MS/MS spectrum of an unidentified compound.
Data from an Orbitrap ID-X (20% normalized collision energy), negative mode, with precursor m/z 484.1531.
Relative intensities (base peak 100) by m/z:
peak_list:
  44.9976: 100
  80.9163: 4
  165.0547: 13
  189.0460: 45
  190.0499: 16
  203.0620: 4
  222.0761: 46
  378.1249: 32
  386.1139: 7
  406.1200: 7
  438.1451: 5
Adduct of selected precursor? [M+HCOO]-
Enter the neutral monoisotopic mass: 439.1543
Precursor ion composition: C24H23FN3O7-
Major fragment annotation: 406.1200 C22H17FN3O4-; 386.1139 C22H16N3O4-; 222.0761 C11H12NO4-
Molecular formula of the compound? C23H22FN3O5
Substructure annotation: amide, ketone, methoxy, benzene ring, aryl fluoride
What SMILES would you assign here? n1c(-c2ccc(F)cc2)ccc(=O)n1CCNC(=O)COc1ccc(C(C)=O)cc1OC
